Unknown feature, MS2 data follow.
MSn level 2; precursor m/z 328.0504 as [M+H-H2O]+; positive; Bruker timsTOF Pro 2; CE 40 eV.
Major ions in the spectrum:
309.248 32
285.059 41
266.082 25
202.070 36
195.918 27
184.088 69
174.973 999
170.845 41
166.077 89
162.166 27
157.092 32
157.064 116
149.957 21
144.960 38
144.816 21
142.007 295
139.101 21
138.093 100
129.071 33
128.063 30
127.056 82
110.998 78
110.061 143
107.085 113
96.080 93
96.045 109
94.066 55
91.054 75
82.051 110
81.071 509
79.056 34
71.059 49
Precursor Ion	C15H16Cl2NO3+
Formula	C15H17Cl2NO4
Groups	carboxylic acid; amide; benzene ring; aryl chloride
Smiles	O=C(COc1ccc(Cl)cc1Cl)NCC1(C(=O)O)CCCC1
